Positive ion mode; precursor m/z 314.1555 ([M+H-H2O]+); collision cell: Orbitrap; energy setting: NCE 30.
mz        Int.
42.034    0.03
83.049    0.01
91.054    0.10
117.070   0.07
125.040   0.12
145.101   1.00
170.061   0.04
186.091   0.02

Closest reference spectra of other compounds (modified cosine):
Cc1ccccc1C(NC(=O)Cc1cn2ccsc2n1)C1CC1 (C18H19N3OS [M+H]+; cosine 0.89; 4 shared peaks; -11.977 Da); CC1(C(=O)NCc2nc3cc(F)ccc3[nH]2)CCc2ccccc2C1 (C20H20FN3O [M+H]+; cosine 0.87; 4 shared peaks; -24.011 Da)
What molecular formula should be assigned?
C19H22FNO3
Note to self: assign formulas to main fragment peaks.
145.101 C11H13+, 125.040 C7H6FO+, 91.054 C7H7+
RDBE:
9
Assigned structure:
CC(O)(CCc1ccccc1)CNC(=O)COc1ccc(F)cc1
